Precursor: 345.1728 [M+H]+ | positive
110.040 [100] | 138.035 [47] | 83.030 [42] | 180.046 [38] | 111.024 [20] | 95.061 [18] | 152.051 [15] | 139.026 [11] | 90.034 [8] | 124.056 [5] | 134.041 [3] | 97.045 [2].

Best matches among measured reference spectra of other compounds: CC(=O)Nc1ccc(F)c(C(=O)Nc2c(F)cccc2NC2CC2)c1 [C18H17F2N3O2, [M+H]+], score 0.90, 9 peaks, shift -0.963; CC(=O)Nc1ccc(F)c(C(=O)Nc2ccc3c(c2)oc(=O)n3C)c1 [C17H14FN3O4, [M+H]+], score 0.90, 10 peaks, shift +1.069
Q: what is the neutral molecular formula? C18H21FN4O2
Assign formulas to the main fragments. 180.046 C9H7FNO2+; 152.051 C8H7FNO+; 138.035 C7H5FNO+; 110.040 C6H5FN+; 95.061 C5H7N2+
Compound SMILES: CC(=O)Nc1ccc(F)c(C(=O)N2CCC(Cc3cnn(C)c3)C2)c1
Compound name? N-(4-fluoro-3-{3-[(1-methyl-1H-pyrazol-4-yl)methyl]pyrrolidine-1-carbonyl}phenyl)acetamide
Instrument: Bruker timsTOF Pro 2
Which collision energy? 60 eV
Collision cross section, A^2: 172.3
